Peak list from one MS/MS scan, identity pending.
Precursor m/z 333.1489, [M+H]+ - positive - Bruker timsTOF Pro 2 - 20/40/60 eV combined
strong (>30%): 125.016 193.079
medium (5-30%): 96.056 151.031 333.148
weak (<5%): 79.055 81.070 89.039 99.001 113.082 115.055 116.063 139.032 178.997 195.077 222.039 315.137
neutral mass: 332.1404
formula: C17H21ClN4O
smiles: C1(C(=O)NC(C)c2nc[nH]n2)(c2cccc(Cl)c2)CCCCC1
